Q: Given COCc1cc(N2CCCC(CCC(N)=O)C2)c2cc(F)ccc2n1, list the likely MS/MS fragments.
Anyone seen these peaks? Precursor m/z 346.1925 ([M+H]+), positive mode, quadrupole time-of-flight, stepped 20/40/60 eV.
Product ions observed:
96.0808:7[C6H10N+] 133.0451:5 134.0405:5 158.0403:2[C10H5FN+] 160.0561:10[C10H7FN+] 175.0674:2[C10H8FN2+] 187.0669:3[C11H8FN2+] 199.0691:2[C12H8FN2+] 200.0759:2[C12H9FN2+] 213.0832:3[C13H10FN2+] 215.0983:3[C13H12FN2+] 227.0984:3[C14H12FN2+] 241.1131:3[C15H14FN2+] 253.1140:5[C16H14FN2+] 255.1295:36[C16H16FN2+] 269.1450:2[C17H18FN2+] 270.1406:16[C16H17FN3+] 297.1404:11[C18H18FN2O+] 314.1666:11[C18H21FN3O+] 346.1938:100[C19H25FN3O2+]
